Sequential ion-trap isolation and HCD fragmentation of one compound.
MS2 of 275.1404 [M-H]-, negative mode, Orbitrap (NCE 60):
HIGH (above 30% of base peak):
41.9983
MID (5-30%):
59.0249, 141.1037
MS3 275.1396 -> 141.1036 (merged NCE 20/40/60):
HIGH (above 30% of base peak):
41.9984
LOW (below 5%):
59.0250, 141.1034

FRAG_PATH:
C15H19N2O3- -(C8H6O2)-> C7H13N2O-
Give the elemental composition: C15H20N2O3
Proposed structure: CC1(C)CCCN1C(=O)NCc1cccc(C(=O)O)c1
